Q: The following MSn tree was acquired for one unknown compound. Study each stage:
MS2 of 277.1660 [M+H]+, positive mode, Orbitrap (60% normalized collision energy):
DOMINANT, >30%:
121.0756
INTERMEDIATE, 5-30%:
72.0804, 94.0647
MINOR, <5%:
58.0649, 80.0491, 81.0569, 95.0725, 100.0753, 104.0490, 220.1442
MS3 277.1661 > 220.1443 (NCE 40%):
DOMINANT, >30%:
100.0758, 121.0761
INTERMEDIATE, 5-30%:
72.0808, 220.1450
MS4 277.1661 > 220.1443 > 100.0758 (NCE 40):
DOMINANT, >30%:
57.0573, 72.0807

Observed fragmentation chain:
C14H21N4O2+ -(C2H3NO)-> C12H18N3O+ -(C7H8N2)-> C5H10NO+
Question: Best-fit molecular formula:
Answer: C14H20N4O2
Question: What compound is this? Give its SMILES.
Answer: CC1CN(C(=O)C2CCCc3[nH]ncc32)CC(=O)N1C
